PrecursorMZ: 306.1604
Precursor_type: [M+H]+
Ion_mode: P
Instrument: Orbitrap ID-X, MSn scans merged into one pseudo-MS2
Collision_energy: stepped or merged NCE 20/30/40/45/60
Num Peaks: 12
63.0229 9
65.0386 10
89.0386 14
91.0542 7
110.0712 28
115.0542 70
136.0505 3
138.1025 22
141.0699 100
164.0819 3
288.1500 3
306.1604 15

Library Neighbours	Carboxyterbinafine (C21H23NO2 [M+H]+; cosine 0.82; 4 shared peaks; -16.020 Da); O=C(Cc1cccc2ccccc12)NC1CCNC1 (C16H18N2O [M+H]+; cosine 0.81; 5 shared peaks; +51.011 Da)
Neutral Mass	305.1528
Candidate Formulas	C11H21ClFN7 (+0.1 ppm), C19H19N3O (+1.0 ppm), C11H20F5N3O (+1.5 ppm), C16H20FN3O2 (-2.7 ppm), C9H20FN9S (-5.0 ppm); 12 CHNOPSFCl formulas within 5 ppm
Formula	C19H19N3O
Precursor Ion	C19H20N3O+
Fragments	141.0699 C11H9+, 138.1025 C7H12N3+, 110.0712 C5H8N3+
Smiles	c12ccccc1cc(CC(=O)Nc1cc(C3CCC3)[nH]n1)cc2
Name	CDK5 inhibitor 20-223
